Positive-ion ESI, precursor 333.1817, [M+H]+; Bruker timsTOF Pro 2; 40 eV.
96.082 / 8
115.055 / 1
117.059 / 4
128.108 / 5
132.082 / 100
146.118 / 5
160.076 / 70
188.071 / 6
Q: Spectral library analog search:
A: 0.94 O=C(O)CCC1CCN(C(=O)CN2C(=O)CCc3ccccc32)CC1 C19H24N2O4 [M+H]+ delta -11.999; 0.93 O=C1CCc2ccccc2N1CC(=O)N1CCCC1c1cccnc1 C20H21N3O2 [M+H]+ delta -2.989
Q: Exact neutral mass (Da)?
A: 332.1736
Q: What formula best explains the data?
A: C18H24N2O4
Q: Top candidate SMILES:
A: COCC1(O)CCN(C(=O)CN2C(=O)CCc3ccccc32)CC1
